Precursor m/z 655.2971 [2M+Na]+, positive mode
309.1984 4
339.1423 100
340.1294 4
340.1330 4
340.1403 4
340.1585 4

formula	C16H20N4O3
fragments	339.1423 C16H20N4NaO3+
instrument	Bruker timsTOF Pro 2
collision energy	20 eV
ccs	264.9
